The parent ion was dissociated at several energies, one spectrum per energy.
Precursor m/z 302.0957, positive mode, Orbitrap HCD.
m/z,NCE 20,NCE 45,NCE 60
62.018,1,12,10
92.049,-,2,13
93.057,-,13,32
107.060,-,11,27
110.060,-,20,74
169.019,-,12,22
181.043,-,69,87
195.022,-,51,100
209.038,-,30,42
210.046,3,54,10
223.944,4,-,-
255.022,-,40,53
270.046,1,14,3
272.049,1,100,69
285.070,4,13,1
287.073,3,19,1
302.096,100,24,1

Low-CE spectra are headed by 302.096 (C15H16N3O2S+); high-CE spectra are headed by 195.022 (C8H7N2O2S+).
1. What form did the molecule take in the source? [M+H]+
2. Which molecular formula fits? C15H15N3O2S
3. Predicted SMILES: COc1ccc(OC)c2sc(NCc3ccccn3)nc12
